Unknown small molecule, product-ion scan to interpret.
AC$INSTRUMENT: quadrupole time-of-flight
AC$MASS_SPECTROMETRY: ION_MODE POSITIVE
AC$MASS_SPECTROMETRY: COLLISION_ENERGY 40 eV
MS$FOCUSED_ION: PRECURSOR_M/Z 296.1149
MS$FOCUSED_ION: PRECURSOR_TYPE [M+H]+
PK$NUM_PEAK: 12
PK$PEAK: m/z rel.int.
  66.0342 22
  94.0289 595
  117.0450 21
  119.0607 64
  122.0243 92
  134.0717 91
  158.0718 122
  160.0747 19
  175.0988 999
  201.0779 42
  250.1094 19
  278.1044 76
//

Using [M+H]+, the arithmetic 296.1149 - 1.0073 gives 295.1076 Da for M.
Considering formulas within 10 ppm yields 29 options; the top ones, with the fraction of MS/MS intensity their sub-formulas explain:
C12H14FN5O3 -1.5 ppm, 100%
C15H13N5O2 +2.4 ppm, 100%
C13H18N3O3P -3.2 ppm, 100%
Fragment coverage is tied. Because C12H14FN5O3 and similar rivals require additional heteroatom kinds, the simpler C15H13N5O2 is chosen (+2.4 ppm; RDBE 12).
The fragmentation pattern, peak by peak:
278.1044 C15H12N5O+, loss of water (H2O)
175.0988 C9H11N4+, loss of C6H3NO2
158.0718 C9H8N3+, loss of C6H6N2O2
122.0243 C6H4NO2+, loss of C9H10N4
94.0289 C5H4NO+, loss of C10H10N4O
Portions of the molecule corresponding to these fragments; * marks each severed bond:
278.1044 *c1cccnc1C(=O)Nc1cccc(-c2ncn(C)n2)c1
175.0988 *Nc1cccc(-c2ncn(C)n2)c1
158.0718 *c1cccc(-c2ncn(C)n2)c1
122.0243 *C(=O)c1ncccc1O
The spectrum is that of 3-hydroxy-N-[3-(1-methyl-1H-1,2,4-triazol-3-yl)phenyl]pyridine-2-carboxamide, C15H13N5O2, SMILES Cn1cnc(-c2cccc(NC(=O)c3ncccc3O)c2)n1.
Exact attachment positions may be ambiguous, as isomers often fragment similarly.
